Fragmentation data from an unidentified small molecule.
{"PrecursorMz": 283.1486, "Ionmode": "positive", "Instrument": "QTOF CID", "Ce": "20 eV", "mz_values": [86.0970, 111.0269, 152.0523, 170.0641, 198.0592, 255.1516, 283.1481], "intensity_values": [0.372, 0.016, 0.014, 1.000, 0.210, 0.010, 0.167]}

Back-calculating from [M+H]+, 283.1486 - 1.0073 yields a neutral mass of 282.1413 Da.
Accurate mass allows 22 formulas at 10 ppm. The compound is C14H22N2O2S (+4.0 ppm, 5 rings plus double bonds).
Reading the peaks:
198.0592 C9H12NO2S+, loss of C5H11N
170.0641 C8H12NOS+, loss of C6H11NO
86.0970 C5H12N+, loss of C9H11NO2S; leucine/isoleucine immonium
Fragment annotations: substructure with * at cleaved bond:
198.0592 *C(=O)N1CCOC(c2cccs2)C1
170.0641 *N1CCOC(c2cccs2)C1
86.0970 *C(N)CC(C)C
Identified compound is (2S)-2-amino-4-methyl-1-[2-(thiophen-2-yl)morpholin-4-yl]pentan-1-one; C14H22N2O2S; CC(C)CC(N)C(=O)N1CCOC(c2cccs2)C1
The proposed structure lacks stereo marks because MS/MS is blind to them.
